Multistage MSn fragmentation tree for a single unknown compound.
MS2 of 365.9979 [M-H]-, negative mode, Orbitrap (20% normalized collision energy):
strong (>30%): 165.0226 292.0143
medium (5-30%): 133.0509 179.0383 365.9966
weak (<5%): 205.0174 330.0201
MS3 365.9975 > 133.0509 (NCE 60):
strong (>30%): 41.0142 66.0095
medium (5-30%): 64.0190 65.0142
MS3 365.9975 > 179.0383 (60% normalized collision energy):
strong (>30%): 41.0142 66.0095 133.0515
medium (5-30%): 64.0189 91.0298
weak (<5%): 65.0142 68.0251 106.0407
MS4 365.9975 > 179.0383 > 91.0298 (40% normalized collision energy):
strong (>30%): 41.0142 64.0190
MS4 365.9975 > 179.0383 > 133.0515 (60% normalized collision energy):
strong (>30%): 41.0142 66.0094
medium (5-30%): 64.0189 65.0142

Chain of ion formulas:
C14H10Cl2N5OS- -(C8H5Cl2NOS)-> C6H5N4-
1. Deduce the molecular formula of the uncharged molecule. C14H11Cl2N5OS
2. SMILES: Cc1cc(SCC(=O)Nc2c(Cl)cccc2Cl)n2cnnc2n1
3. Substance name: N-(2,6-dichlorophenyl)-2-[(7-methyl[1,2,4]triazolo[4,3-a]pyrimidin-5-yl)sulfanyl]acetamide
